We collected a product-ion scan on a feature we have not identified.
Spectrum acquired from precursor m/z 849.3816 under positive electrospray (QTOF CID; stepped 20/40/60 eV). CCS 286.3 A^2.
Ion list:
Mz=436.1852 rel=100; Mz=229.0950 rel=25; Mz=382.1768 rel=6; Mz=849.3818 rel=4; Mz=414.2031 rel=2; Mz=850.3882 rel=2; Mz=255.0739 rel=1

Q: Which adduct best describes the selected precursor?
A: [2M+Na]+
Q: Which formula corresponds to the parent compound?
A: C22H27N3O5
Q: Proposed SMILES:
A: c1(C(=O)OC)c(C)[nH]c(C(=O)Nc2ccc(OC)c(N3CCCC3=O)c2)c1CCC
